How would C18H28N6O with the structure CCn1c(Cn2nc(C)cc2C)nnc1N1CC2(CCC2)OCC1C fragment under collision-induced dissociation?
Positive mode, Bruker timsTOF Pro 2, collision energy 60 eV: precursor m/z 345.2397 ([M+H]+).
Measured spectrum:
Mid (5 to 30%): [80.0504 [C5H6N+]	82.0659 [C5H8N+]	85.0518	94.0659 [C6H8N+]	97.0515	107.0610 [C6H7N2+]	123.0671 [C5H7N4+]	125.0826 [C5H9N4+]	137.0828 [C6H9N4+]	151.0985 [C7H11N4+]	163.0976 [C8H11N4+]]
High (over 30%): [97.0767 [C5H9N2+]	109.0767 [C6H9N2+]	135.0670 [C6H7N4+]	162.0908	193.1096 [C9H13N4O+]]
